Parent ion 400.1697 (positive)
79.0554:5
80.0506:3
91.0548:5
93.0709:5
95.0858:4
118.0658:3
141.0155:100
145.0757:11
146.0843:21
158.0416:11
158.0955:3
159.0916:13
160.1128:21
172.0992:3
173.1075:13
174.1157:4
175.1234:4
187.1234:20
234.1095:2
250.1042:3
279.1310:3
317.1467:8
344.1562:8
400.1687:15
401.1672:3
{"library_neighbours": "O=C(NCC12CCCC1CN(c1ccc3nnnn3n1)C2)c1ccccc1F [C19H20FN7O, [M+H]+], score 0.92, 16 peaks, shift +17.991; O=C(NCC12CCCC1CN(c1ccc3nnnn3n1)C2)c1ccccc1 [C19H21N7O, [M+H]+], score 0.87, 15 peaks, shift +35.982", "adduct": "[M+H]+", "candidate_formulas": "C16H28F2NO6P (+0.5 ppm), C19H19F2N7O (+1.3 ppm), C19H27FNO5P (+3.3 ppm), C12H30N7O2PS2 (-4.0 ppm), C17H26F4NO3P (+9.5 ppm); 106 CHNOPSFCl formulas within 10 ppm", "formula": "C19H19F2N7O", "fragments": "158.0416 C7H6F2NO+; 145.0757 C9H9N2+; 141.0155 C7H3F2O+", "smiles": "O=C(NCC12CCCC1CN(c1ccc3nnnn3n1)C2)c1c(F)cccc1F", "instrument": "Bruker timsTOF Pro 2", "collision_energy": "40 eV", "ccs": "190.6"}
